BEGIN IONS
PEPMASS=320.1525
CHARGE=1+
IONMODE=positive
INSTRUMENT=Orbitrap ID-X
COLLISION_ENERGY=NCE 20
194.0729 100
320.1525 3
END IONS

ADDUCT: [M+H]+
NEUTRAL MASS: 319.1451
FORMULA: C17H22ClN3O
PRECURSOR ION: C17H23ClN3O+
FRAGMENTS: 194.0729 C11H13ClN+
GROUPS: tertiary amine, benzene ring, pyrrolidine, aryl chloride
SMILES: CC(C)(C)c1nnc(CN2CCCC2c2ccccc2Cl)o1
